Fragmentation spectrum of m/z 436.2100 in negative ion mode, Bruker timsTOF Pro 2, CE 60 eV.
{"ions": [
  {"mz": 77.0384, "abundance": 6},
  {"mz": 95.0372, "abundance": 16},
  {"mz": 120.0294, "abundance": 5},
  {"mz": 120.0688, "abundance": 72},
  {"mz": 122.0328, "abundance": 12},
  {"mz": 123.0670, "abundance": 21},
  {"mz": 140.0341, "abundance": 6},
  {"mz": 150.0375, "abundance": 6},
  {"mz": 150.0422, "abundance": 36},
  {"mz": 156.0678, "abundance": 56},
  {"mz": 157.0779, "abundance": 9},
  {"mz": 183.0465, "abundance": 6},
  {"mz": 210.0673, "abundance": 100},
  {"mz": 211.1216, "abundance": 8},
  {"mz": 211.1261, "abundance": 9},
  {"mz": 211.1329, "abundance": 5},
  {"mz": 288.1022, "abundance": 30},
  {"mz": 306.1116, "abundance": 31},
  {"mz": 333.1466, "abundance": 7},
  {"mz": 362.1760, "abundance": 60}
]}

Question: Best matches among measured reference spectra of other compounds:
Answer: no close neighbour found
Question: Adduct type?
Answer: [M+HCOO]-
Question: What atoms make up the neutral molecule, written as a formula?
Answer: C21H25N7O
Question: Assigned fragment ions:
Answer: 362.1760 C19H20N7O-, 306.1116 C15H12N7O-, 211.1261 C14H15N2-, 210.0673 C12H8N3O-, 157.0779 C10H9N2-, 150.0422 C5H4N5O-, 123.0670 C5H7N4-, 95.0372 C3H3N4-
Question: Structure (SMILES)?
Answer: CC1(C)CN(C(=O)c2nc3n(n2)CCCN3)C1c1nccn1Cc1ccccc1
